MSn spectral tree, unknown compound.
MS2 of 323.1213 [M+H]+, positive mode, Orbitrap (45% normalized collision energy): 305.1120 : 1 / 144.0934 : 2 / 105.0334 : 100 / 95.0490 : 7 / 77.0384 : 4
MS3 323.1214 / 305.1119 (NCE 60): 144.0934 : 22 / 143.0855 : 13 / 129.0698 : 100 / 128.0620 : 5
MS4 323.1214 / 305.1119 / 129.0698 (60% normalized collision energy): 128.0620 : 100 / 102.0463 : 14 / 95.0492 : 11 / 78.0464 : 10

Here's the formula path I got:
C19H19N2OS+, minus H2O gives C19H17N2S+
1. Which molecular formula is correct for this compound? C19H18N2OS
2. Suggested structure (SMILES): Cc1cc(C)c(-c2csc(NC(=O)c3ccccc3)n2)c(C)c1
3. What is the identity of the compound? INH6
